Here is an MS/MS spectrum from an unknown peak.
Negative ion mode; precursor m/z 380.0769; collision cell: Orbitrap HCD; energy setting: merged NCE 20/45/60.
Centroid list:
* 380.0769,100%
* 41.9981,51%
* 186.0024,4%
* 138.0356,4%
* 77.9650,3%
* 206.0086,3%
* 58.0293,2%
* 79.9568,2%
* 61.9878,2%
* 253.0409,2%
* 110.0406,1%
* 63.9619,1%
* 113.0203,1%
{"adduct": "[M-H]-", "precursor_ion": "C18H16F2NO4S-", "fragments": "77.9650 NO2S-, 41.9981 CNO-", "formula": "C18H17F2NO4S", "smiles": "O=C(CC1OCCc2ccccc21)NS(=O)(=O)Cc1cccc(F)c1F"}
